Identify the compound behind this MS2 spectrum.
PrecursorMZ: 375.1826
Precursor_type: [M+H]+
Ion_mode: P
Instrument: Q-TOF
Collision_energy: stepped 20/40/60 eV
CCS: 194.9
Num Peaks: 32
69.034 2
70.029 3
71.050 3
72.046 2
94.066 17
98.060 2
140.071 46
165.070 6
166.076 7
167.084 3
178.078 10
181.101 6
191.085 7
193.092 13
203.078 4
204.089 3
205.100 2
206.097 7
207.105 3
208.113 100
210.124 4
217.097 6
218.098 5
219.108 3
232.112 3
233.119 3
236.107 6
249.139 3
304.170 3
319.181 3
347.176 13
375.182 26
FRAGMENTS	236.107 C16H14NO+; 218.098 C16H12N+; 208.113 C15H14N+; 206.097 C15H12N+; 191.085 C15H11+; 181.101 C14H13+; 178.078 C14H10+; 165.070 C13H9+
FORMULA	C22H22N4O2
RDBE	14
GROUPS	amide; benzene ring
NAME	2-[1-(oxolan-3-yl)-1H-1,2,3-triazole-4-carbonyl]-7-phenyl-1,2,3,4-tetrahydroisoquinoline
SMILES	O=C(c1cn(C2CCOC2)nn1)N1CCc2ccc(-c3ccccc3)cc2C1
